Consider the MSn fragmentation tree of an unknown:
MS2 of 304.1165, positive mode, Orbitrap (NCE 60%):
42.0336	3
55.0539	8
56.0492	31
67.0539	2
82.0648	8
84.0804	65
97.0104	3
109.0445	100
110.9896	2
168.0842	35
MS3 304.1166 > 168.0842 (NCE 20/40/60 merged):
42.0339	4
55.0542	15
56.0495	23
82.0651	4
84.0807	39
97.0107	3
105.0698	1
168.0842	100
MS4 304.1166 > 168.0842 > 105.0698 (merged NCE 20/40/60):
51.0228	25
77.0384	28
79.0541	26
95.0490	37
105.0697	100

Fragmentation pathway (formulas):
C17H19FNOS+ -(C8H5FO)-> C9H14NS+
So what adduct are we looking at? [M+H]+. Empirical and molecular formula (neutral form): C17H18FNOS. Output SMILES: s1ccc(C2CCN(C(=O)Cc3ccc(F)cc3)CC2)c1.
